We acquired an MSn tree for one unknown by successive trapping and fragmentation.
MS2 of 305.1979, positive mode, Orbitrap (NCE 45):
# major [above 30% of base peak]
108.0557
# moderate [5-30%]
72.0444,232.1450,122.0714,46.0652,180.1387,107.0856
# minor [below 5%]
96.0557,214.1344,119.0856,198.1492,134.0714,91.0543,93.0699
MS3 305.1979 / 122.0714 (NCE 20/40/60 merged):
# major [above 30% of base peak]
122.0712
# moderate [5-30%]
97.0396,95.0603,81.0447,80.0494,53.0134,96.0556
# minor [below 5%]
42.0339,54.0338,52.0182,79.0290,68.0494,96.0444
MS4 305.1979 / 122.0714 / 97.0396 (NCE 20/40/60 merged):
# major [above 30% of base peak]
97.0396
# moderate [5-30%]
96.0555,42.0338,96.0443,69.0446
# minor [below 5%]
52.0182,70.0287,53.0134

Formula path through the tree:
C16H25N4O2+, minus C10H17NO2 gives C6H8N3+
Q: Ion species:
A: [M+H]+
Q: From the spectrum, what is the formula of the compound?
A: C16H24N4O2
Q: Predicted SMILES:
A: CN(C)C(=O)C1CCC(C2CCN(c3ncccn3)CC2)O1
